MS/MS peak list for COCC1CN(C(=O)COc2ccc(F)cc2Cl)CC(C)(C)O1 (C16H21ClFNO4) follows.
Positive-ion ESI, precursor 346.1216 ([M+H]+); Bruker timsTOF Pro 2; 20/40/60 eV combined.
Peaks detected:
[84.0821, 6] [114.0923, 13] [127.1001, 8] [154.0870, 7] [156.1025, 8] [159.0014, 8] [170.1184, 12] [186.1135, 12] [274.0647, 9] [314.0969, 18] [328.1121, 14] [346.1222, 100]
Collision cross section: 180.0
